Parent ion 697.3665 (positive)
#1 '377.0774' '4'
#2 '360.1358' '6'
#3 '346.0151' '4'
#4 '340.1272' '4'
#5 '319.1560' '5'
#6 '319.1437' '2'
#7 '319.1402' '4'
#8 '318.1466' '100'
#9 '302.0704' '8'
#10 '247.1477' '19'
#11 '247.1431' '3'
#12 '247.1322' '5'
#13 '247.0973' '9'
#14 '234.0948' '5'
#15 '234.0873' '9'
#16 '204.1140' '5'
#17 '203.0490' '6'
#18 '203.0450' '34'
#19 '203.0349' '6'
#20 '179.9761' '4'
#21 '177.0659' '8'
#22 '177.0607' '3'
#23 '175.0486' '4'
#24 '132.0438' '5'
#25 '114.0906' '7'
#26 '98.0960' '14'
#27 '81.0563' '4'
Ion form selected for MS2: [2M+H]+
Formula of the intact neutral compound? C17H24N4O4
What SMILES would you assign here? CNC(=O)NC(=O)CNc1cccc(C(=O)N2CCCC(CO)C2)c1
Instrument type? Bruker timsTOF Pro 2
Collision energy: 60 eV
CCS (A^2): 247.8
